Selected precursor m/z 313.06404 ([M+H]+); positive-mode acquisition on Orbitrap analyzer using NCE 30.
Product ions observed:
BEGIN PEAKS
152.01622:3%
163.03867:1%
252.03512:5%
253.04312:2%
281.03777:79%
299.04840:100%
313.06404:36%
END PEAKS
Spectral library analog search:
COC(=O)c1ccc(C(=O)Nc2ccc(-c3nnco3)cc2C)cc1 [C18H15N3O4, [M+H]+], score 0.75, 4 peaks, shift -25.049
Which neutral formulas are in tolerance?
C16H12N2O3S (-0.3 ppm), C24H8O (-2.4 ppm), C16H10ClFN4 (-3.3 ppm), C13H13FN2O4S (-4.0 ppm); 39 CHNOPSFCl formulas within 5 ppm
Formula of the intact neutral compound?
C16H12N2O3S
Compute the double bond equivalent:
12
functional_groups:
ester; amide; methoxy; benzene ring; thiazole
SMILES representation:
COC(=O)c1ccc(C(=O)Nc2ccc3scnc3c2)cc1
